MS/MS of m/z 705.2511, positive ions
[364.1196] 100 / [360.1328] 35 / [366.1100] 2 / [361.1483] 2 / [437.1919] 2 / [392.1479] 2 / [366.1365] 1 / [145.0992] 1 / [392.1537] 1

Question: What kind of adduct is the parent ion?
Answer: [2M+Na]+
Question: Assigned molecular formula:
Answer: C16H23NO5S
Question: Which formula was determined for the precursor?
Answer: C32H46N2NaO10S2+
Question: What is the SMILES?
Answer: CCOC(=O)C1CCN(S(=O)(=O)c2ccc(C)cc2OC)CC1
Question: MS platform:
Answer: Bruker timsTOF Pro 2
Question: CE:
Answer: stepped 20/40/60 eV
Question: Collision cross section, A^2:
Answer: 263.8
